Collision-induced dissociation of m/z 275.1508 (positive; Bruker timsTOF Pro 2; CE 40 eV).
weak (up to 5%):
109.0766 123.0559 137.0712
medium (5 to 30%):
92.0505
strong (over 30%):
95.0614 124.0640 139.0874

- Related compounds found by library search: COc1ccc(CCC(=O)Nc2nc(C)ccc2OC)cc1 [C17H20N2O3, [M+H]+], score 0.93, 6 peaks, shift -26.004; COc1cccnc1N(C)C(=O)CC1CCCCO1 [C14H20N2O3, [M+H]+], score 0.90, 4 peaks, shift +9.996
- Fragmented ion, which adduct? [M+H]+
- What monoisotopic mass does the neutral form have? 274.1430
- Which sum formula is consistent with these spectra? C14H18N4O2
- Inferred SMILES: COc1ccc(C)nc1NC(=O)CCc1cnn(C)c1
